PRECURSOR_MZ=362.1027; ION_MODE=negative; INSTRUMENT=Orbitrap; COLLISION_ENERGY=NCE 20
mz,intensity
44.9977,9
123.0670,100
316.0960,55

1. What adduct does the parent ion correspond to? [M+HCOO]-
2. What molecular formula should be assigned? C15H16ClN5O
3. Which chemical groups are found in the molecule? urea, benzene ring, aryl chloride
4. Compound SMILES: O=C(NC1CCc2c(Cl)cccc21)N1CCn2cnnc2C1
